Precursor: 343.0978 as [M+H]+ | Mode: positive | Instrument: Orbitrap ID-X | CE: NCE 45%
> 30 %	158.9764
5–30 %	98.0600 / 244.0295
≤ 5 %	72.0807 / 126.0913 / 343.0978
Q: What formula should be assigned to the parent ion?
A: C16H21Cl2N2O2+
Q: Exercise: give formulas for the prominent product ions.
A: 244.0295 C11H12Cl2NO+; 158.9764 C7H5Cl2+; 126.0913 C7H12NO+; 98.0600 C5H8NO+; 72.0807 C4H10N+
Q: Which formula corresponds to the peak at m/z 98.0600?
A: C5H8NO+
Q: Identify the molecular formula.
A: C16H20Cl2N2O2
Q: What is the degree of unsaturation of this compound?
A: 7
Q: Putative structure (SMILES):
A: O=C(C1CN(Cc2ccc(Cl)cc2Cl)CCO1)N1CCCC1
